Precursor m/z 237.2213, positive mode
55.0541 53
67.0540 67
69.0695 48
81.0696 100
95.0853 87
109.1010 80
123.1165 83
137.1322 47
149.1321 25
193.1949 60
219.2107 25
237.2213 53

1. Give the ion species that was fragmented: [M+H-H2O]+
2. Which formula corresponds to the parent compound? C16H30O2
3. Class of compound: Organic oxygen compounds > Organooxygen compounds
4. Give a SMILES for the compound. C12(C)CCCC(C)(C)C1CCC(C)(O)C2CCO
5. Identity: Ambroxdiol
6. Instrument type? Orbitrap ID-X, MSn scans merged into one pseudo-MS2
7. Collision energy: stepped or merged NCE 20/30/40/60
